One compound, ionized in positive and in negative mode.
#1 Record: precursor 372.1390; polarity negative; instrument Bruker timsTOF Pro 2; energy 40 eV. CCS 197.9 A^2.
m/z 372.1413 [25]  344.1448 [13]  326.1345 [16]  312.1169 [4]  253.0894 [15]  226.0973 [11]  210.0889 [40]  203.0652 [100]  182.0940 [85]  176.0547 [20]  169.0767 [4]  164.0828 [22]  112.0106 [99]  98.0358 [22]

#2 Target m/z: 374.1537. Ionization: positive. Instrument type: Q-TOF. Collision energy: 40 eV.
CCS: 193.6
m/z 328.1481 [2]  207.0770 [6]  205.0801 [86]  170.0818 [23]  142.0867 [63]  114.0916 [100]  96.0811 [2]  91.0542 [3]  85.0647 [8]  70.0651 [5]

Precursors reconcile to 373.1463 from 372.1390 as [M-H]-, 373.1464 from 374.1537 as [M+H]+.
1. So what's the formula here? C19H23N3O3S
2. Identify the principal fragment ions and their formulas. from the [M-H]- precursor, 344.1448 C18H22N3O2S-, 326.1345 C18H20N3OS-, 203.0652 C11H11N2S-, 176.0547 C10H10NS-, 112.0106 C4H4N2S-
3. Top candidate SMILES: Cc1nc(NC(=O)CN2CCCCC(O)C2=O)sc1Cc1ccccc1
